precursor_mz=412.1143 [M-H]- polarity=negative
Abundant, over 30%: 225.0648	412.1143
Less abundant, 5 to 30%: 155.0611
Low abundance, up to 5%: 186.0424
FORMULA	C19H14F3N7O
FRAGMENTS	225.0648 C11H8F3N2-, 186.0424 C8H4N5O-, 155.0611 C10H7N2-
GROUPS	amide, benzene ring, pyridine, pyrazole, trifluoromethyl
SMILES	Cc1ccccc1-n1ncc(C(=O)Nc2ccc(-n3nccn3)nc2)c1C(F)(F)F
INSTRUMENT	Bruker timsTOF Pro 2
COLLISION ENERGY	20 eV
CCS	198.9
